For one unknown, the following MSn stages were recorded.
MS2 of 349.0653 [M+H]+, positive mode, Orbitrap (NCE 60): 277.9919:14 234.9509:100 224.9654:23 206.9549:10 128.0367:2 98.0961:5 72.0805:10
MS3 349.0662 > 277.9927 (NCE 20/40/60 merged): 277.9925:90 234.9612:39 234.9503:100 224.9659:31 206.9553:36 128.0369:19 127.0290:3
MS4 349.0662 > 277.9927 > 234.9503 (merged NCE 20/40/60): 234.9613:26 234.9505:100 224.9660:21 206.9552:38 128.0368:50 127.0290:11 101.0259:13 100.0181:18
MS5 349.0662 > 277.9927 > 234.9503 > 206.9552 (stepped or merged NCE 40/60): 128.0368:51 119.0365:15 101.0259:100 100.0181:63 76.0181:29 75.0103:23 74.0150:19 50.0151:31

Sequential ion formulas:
C15H18BrN4O+ -(C4H9N)-> C11H9BrN3O+ -(C2H5N)-> C9H4BrN2O+ -(CO)-> C8H4BrN2+
Q: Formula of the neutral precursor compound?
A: C15H17BrN4O
Q: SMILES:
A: O=C(NCCN1CCCC1)c1cc(Br)c2nccnc2c1
